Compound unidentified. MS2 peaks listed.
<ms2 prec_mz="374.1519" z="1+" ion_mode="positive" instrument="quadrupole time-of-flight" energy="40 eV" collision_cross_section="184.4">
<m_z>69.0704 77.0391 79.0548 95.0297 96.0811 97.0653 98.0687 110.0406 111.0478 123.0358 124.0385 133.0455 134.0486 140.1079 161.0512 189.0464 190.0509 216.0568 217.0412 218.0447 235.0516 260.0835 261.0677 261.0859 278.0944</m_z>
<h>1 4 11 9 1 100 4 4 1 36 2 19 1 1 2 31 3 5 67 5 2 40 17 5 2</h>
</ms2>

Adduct [M+H]+ -> M = 374.1519 - 1.0073 = 373.1446 Da
10 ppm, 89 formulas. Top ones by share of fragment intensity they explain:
C12H20FN9O2S +0.4 ppm, 96%
C13H24N7O2PS -1.0 ppm, 97%
C10H22F2N7O4P +2.0 ppm, 95%
C19H20FN3O4 +2.2 ppm, 99%
Equal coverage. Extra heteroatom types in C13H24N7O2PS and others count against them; C19H20FN3O4 stands (+2.2 ppm, RDBE 11).
Identify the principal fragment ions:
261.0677 C13H10FN2O3+, loss of C6H11NO
260.0835 C13H11FN3O2+, loss of C6H10O2
217.0412 C11H6FN2O2+, loss of C8H15NO2
189.0464 C10H6FN2O+, loss of C9H15NO3
97.0653 C6H9O+, loss of C13H12FN3O3
Structure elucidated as c1cc(C(=O)N2CCOC3(CCCOC3)C2)nn(-c2ccccc2F)c1=O; its formula is C19H20FN3O4.
Without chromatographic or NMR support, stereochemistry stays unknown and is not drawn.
